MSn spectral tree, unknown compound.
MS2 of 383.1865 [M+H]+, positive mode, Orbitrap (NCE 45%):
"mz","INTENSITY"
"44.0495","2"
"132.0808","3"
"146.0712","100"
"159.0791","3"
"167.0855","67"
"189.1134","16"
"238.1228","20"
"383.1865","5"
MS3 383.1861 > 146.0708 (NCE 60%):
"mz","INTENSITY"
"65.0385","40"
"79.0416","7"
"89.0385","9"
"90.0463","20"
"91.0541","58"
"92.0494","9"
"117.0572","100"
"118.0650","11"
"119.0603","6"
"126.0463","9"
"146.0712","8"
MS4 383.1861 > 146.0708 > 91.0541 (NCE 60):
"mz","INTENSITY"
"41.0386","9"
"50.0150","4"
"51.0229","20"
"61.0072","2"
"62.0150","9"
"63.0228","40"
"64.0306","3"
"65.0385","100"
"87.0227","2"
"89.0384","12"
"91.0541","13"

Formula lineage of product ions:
C24H23N4O+ -(C16H15NO)-> C8H8N3+ -(CHN3)-> C7H7+
Molecular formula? C24H22N4O. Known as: 2,2-diphenyl-N-{2-[4-(pyridin-3-yl)-1H-pyrazol-1-yl]ethyl}acetamide. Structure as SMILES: O=C(NCCn1cc(-c2cccnc2)cn1)C(c1ccccc1)c1ccccc1.
